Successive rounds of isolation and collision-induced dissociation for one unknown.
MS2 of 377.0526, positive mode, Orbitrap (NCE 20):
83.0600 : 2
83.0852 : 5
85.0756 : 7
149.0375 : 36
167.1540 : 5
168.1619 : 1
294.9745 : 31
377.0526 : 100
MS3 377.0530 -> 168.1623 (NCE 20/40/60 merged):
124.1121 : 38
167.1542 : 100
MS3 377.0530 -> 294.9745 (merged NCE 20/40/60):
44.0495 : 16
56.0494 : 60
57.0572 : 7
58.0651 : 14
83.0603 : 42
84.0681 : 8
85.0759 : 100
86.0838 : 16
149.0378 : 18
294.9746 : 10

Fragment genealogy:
C14H22BrN2O3S+ -(C4H2BrO3S)-> C10H20N2+
C14H22BrN2O3S+ -(C6H10)-> C8H12BrN2O3S+
ADDUCT: [M+H]+
FORMULA: C14H21BrN2O3S
SMILES: O=S(=O)(c1ccc(Br)o1)N1CCN(C2CCCCC2)CC1
